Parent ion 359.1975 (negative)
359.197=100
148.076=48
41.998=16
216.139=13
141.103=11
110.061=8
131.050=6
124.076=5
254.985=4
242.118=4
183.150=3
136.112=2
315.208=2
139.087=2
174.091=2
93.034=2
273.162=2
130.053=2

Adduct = [M-H]-
Neutral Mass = 360.2049
Candidate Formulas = C20H28N2O4 (-0.4 ppm), C15H29ClN6O2 (+2.0 ppm), C21H29FN2S (+3.4 ppm), C21H24N6 (-4.1 ppm), C20H31ClF2O (+4.5 ppm); 23 CHNOPSFCl formulas within 5 ppm
Formula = C20H28N2O4
Smiles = c1(CCC(=O)N2CCC(C(=O)N(C)C(C)C)CC2)ccc(C(=O)O)cc1
Instrument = Orbitrap ID-X
Collision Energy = stepped or merged NCE 20/45/60
